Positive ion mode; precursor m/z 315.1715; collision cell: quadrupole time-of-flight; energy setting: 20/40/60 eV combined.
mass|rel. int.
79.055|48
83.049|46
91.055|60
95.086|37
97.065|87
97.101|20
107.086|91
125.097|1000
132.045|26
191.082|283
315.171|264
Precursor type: [M+H]+. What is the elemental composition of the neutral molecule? C18H22N2O3. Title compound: 2-(2-cyanophenoxy)-N-{7,7-dimethyl-2-oxabicyclo[3.2.0]heptan-6-yl}-N-methylacetamide. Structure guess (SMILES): CN(C(=O)COc1ccccc1C#N)C1C2CCOC2C1(C)C.
